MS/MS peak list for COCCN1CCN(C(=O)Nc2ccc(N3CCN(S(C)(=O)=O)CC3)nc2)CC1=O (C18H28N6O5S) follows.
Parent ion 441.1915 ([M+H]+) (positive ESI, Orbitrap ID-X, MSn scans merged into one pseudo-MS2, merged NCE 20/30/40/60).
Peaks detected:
> 30 %: 283.086 [C11H15N4O3S+]	136.050 [C6H6N3O+]	441.191 [C18H29N6O5S+]. 5–30 %: 137.034 [C6H5N2O2+]	162.066 [C8H8N3O+]	135.043 [C6H5N3O+]	82.029 [C4H4NO+]	157.097 [C7H13N2O2+].
